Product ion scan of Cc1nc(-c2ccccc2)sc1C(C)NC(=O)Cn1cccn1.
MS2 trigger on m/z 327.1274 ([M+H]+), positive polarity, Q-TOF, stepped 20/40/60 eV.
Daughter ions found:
99.0271 6
104.0504 2
152.0828 2 C7H10N3O+
176.0540 6 C10H10NS+
202.0701 100 C12H12NS+
Collision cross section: 179.2
